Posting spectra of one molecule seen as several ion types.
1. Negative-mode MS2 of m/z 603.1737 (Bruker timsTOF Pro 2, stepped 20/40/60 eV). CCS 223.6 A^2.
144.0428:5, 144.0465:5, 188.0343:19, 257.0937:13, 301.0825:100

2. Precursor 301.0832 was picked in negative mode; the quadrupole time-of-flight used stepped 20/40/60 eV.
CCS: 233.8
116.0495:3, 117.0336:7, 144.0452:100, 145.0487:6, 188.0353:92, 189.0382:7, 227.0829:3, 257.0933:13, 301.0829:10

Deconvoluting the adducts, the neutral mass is 302.0905 from 603.1737 as [2M-H]-; 302.0905 from 301.0832 as [M-H]-.
FORMULA: C15H14N2O5
FRAGMENTS: from the [M-H]- precursor, 257.0933 C14H13N2O3-, 144.0452 C9H6NO-, 116.0495 C8H6N-
SMILES: O=C(O)C1COCCN1C(=O)c1coc(-c2ccccc2)n1
